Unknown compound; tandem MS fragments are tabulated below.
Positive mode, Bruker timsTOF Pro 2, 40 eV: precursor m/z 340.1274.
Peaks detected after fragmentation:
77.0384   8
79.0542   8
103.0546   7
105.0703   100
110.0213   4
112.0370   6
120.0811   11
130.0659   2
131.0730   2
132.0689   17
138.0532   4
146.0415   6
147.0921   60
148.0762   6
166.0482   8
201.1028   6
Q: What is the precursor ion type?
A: [M+H]+
Q: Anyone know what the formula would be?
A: C16H16F3N3O2
Q: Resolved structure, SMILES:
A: O=C1CC(c2nc(Cc3ccc(C)cc3)no2)CN1CC(F)(F)F
Q: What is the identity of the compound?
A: 4-{3-[(4-methylphenyl)methyl]-1,2,4-oxadiazol-5-yl}-1-(2,2,2-trifluoroethyl)pyrrolidin-2-one
